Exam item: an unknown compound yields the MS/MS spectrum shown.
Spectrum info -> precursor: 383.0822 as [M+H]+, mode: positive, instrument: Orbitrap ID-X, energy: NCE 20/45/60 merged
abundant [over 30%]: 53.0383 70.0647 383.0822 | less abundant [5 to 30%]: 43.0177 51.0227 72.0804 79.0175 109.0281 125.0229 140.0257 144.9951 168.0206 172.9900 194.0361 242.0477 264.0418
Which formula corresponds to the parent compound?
C17H19ClN2O4S
Inferred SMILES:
Cc1ccc(Cl)cc1NC(=O)c1cc(S(=O)(=O)N2CCCC2)c(C)o1
